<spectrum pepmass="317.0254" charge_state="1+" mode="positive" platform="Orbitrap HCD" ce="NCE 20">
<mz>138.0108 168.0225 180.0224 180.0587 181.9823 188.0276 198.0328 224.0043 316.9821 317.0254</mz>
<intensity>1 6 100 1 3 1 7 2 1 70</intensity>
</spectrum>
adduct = [M+H]+
formula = C14H9ClN4OS
smiles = Clc1ccccc1C1=Nn2c(nnc2-c2ccco2)SC1
name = 6-(2-chlorophenyl)-3-(furan-2-yl)-7H-[1,2,4]triazolo[3,4-b][1,3,4]thiadiazine
